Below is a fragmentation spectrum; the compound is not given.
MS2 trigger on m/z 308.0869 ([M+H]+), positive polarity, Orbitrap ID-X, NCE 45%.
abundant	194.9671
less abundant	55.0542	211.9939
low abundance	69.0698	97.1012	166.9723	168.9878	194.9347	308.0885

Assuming [M+H]+, subtracting the adduct gives 308.0869 - 1.0073 = 307.0796 Da for the neutral.
Of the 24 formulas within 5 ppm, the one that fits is C16H18ClNOS (-0.5 ppm, RDBE 8).
Assign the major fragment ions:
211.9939 C9H7ClNOS+, loss of C7H12
194.9671 C9H4ClOS+, loss of C7H15N
55.0542 C4H7+, loss of C12H12ClNOS
Spectrum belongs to 1-[(3-chloro-1-benzothien-2-yl)carbonyl]-2,6-dimethylpiperidine (C16H18ClNOS); structure given as CC1CCCC(C)N1C(=O)c1sc2ccccc2c1Cl.
